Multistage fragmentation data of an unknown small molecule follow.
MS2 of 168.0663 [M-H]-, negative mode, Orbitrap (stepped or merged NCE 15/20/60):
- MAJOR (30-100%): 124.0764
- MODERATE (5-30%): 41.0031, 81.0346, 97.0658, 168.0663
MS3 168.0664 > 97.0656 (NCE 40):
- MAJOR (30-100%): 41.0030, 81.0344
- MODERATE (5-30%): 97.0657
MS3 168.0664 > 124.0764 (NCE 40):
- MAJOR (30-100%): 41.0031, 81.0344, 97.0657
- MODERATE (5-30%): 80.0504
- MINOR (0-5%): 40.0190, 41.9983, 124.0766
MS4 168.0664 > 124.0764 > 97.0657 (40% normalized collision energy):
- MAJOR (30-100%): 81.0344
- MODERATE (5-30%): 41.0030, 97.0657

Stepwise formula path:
C8H10NO3- -(CO2)-> C7H10NO- -(CHN)-> C6H9O-
Formula: C8H11NO3
Smiles: CC(C)(C)c1ocnc1C(=O)O
